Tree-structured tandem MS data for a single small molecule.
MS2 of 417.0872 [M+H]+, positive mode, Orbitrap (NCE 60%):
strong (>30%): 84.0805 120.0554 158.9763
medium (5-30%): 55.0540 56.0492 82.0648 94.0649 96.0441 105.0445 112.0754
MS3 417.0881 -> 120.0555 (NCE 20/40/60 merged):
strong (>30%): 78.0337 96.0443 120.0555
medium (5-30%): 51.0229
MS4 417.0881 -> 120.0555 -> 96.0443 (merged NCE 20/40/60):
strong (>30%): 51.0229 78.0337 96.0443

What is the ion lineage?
C20H19Cl2N4O2+ -(C14H13Cl2NO2)-> C6H6N3+
Q: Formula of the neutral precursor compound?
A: C20H18Cl2N4O2
Q: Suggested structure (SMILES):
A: O=C(Cc1ccc(Cl)c(Cl)c1)N1CCC(c2nc(-c3ccccn3)no2)CC1
